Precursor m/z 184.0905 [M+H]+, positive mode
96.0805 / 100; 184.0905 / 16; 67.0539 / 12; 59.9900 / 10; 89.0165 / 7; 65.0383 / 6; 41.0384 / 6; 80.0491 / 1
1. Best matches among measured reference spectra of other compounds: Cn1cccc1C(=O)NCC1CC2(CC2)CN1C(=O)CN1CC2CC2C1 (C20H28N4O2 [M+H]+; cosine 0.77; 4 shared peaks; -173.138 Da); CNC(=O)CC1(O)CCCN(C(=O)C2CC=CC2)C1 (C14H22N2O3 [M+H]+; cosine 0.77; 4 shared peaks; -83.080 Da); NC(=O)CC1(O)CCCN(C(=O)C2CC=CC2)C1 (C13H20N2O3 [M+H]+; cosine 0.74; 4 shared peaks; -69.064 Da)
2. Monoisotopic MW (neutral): 183.0830
3. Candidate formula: C8H13N3S
4. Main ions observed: 96.0805 C6H10N+; 67.0539 C5H7+; 59.9900 CH2NS+
5. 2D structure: C#CC(C)(C)N1CNC(=S)NC1
6. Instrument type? Orbitrap ID-X
7. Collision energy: stepped or merged NCE 15/20/60
